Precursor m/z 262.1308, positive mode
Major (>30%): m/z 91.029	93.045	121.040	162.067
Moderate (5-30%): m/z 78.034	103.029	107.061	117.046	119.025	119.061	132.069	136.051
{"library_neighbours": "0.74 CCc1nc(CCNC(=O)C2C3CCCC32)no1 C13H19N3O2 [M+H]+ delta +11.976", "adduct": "[M+H]+", "formula": "C12H15N5O2", "precursor_ion": "C12H16N5O2+", "rdbe": "8", "smiles": "c1ccc(C(=O)N2CCOCCC2C)c2nnnn12", "instrument": "Bruker timsTOF Pro 2", "collision_energy": "40 eV"}
